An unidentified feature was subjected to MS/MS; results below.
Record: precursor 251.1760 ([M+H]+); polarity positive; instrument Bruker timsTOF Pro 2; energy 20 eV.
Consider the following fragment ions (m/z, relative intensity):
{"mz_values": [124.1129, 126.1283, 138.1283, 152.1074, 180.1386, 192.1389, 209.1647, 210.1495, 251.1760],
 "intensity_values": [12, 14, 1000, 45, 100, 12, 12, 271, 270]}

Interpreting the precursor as [M+H]+ gives M = 251.1760 - 1.0073, i.e. 250.1687 Da.
10 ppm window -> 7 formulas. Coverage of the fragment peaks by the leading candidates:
C7H22N8S -0.4 ppm, 19%
C14H22N2O2 +2.4 ppm, 98%
C9H23ClN6 +5.8 ppm, 2%
C7H19FN8O +8.5 ppm, 12%
Discriminating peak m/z 138.1283: C14H22N2O2 explains as C9H16N+; C7H22N8S has no candidate.
best_formula=C14H22N2O2 ppm_error=+2.4 rdbe=5
Annotated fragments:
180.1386 C11H18NO+, loss of C3H5NO
152.1074 C9H14NO+, loss of C5H9NO
138.1283 C9H16N+, loss of C5H7NO2
For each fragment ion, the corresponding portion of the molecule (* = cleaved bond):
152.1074 *C(=O)N1CCC2(CCC2)CC1
The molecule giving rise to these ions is CC(=O)N1CC(C(=O)N2CCC3(CCC3)CC2)C1 (C14H22N2O2).
